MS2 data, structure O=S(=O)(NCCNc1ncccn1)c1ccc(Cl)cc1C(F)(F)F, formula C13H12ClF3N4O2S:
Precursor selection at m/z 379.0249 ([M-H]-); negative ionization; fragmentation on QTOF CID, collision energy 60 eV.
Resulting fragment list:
strong (>30%): 77.966 [NO2S-] 94.041 [C4H4N3-]
medium (5-30%): 63.963 [O2S-] 92.026 [C4H2N3-] 111.001 [C6H4Cl-] 137.083 [C6H9N4-] 168.001 174.961 178.988 [C7H3ClF3-] 193.999
weak (<5%): 111.006 194.982
Collision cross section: 178.1
